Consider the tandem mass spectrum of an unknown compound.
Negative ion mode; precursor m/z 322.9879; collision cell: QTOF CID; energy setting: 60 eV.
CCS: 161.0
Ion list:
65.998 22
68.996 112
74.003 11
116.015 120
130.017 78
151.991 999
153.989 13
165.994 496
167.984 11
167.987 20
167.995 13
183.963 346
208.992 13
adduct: [M-H]-
formula: C11H8ClF3N2O2S
groups: amide, thioether, benzene ring, trifluoromethyl, aryl chloride
smiles: O=C(CSc1nc2cc(Cl)ccc2o1)NCC(F)(F)F
